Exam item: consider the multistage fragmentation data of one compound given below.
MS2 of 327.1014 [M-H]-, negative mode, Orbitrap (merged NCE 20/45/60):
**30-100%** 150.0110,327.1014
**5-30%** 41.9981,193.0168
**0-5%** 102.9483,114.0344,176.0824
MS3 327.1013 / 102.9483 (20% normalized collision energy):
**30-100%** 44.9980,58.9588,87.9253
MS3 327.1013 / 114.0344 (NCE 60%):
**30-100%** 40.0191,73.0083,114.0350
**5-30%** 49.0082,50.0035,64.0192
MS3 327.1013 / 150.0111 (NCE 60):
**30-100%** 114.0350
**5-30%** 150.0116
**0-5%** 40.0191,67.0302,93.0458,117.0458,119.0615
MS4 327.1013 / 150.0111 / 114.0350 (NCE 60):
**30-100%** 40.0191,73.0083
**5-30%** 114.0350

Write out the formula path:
C17H16ClN4O-, minus C9H12ClN3O gives C8H4N-
C17H16ClN4O-, minus C9H11N3O gives C8H5ClN-, minus ClH gives C8H4N-
FORMULA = C17H17ClN4O
SMILES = O=C(c1cc2cc(Cl)ccc2[nH]1)N1CCCCC1c1ncc[nH]1
